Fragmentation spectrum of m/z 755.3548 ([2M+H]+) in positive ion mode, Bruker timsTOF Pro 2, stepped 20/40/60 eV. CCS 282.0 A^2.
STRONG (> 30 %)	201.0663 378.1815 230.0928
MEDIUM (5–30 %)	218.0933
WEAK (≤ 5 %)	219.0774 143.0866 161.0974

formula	C22H23N3O3
smiles	COc1cccc(-c2cc(C(=O)NCC3CCOC3c3ccccc3)[nH]n2)c1
